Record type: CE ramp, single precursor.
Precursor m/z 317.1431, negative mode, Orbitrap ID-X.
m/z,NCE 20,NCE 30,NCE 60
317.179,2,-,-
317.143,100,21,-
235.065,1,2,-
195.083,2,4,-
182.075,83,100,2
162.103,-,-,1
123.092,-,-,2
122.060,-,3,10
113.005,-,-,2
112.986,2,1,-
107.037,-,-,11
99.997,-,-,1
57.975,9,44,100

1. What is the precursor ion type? [M-H]-
2. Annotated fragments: 122.060 C7H8NO-
3. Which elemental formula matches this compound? C16H22N4OS
4. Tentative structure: COc1cccc(NCc2n[nH]c(=S)n2C2CCCCC2)c1
